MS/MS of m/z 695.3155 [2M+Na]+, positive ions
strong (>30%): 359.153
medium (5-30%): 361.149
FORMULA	C16H24N4O2S
INSTRUMENT	Bruker timsTOF Pro 2
COLLISION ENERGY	20 eV
CCS	254.0
